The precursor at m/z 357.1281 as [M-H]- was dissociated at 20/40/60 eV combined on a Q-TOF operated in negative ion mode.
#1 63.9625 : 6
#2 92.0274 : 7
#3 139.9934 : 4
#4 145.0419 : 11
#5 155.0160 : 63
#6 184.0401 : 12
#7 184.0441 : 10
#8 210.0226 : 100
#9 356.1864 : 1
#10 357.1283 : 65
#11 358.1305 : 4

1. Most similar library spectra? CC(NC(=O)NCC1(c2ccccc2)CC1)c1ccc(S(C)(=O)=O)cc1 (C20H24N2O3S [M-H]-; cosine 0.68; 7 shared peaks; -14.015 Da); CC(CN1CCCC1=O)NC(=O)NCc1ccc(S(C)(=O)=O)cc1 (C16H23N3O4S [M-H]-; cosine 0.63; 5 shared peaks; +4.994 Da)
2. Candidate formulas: C19H22N2O3S (+0.7 ppm), C11H21ClF6N4 (-1.4 ppm), C11H21ClF2N6O3 (+6.2 ppm), C18H25Cl2FN2 (-7.0 ppm), C11H23FN4O6S (+8.8 ppm); 90 CHNOPSFCl formulas within 10 ppm
3. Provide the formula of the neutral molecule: C19H22N2O3S
4. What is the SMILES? CS(=O)(=O)c1ccc(CNC(=O)NC2CC(c3ccccc3)C2)cc1
